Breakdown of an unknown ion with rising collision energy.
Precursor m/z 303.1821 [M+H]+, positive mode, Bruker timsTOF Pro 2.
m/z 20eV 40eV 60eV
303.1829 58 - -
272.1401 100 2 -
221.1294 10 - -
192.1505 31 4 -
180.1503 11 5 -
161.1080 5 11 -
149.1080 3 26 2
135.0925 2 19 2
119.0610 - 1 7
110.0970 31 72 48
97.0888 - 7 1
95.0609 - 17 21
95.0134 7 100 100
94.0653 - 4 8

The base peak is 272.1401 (C15H18N3O2+) when the collision energy is low and 95.0134 (C5H3O2+) when it is high.
Formula	C16H22N4O2
Name	N-{[(2R,3S)-1-methyl-2-(1-methyl-1H-pyrazol-5-yl)piperidin-3-yl]methyl}furan-3-carboxamide
Smiles	CN1CCCC(CNC(=O)c2ccoc2)C1c1ccnn1C
